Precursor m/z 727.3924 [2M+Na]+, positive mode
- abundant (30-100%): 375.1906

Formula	C19H24N6O
Precursor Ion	C38H48N12NaO2+
Fragments	375.1906 C19H24N6NaO+
Instrument	Bruker timsTOF Pro 2
Collision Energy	stepped 20/40/60 eV
Ccs	285.4
